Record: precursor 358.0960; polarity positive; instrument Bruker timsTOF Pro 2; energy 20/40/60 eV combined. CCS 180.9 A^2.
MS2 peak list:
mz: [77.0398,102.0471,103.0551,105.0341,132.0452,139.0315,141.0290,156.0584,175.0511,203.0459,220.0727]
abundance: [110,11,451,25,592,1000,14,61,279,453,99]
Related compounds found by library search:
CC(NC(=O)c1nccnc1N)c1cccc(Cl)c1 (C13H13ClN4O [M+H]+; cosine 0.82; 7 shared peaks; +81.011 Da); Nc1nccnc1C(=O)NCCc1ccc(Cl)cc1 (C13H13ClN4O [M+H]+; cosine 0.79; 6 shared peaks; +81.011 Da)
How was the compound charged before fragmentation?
[M+H]+
Possible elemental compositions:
C18H16ClN3O3 (+2.0 ppm), C14H14F3N5OS (+4.5 ppm), C10H21Cl2N7OS (-5.1 ppm); 102 CHNOPSFCl formulas within 10 ppm
What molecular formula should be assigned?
C18H16ClN3O3
PRECURSOR_FORMULA:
C18H17ClN3O3+
Which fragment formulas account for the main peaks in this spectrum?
203.0459 C10H7N2O3+; 175.0511 C9H7N2O2+; 139.0315 C8H8Cl+; 132.0452 C8H6NO+; 103.0551 C8H7+
Key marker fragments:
77.0398 = phenyl
Top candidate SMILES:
CC(NC(=O)Cn1c(=O)[nH]c(=O)c2ccccc21)c1ccccc1Cl
